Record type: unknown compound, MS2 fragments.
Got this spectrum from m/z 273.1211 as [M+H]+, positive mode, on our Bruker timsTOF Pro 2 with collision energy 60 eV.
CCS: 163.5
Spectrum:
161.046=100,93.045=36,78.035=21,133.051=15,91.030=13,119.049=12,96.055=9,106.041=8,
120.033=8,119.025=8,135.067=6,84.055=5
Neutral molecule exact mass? 272.1134
Interpreted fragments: 161.046 C7H5N4O+, 133.051 C6H5N4+, 96.055 C4H6N3+
Give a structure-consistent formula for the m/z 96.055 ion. C4H6N3+
Single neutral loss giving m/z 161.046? C4H8N4
Assigned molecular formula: C11H12N8O
Ring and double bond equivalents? 10
Functional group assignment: urea, pyridine
Any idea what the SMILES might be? n1[nH]c(CNC(=O)Nc2nc3ccccn3n2)nc1C
